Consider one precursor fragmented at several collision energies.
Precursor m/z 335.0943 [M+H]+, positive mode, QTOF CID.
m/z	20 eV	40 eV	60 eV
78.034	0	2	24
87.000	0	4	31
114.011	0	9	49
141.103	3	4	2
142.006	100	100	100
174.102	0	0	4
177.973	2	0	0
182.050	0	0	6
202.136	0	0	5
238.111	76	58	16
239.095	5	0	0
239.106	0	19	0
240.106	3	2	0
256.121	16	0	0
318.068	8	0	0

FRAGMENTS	256.121 C12H19ClN3O+; 238.111 C12H17ClN3+; 142.006 C6H5ClNO+; 114.011 C5H5ClN+; 78.034 C5H4N+
FORMULA	C12H19ClN4O3S
SMILES	Cn1cc(Cl)cc1C(=O)N1CCCCC1CNS(N)(=O)=O
NAME	N-{[1-(4-chloro-1-methyl-1H-pyrrole-2-carbonyl)piperidin-2-yl]methyl}aminosulfonamide
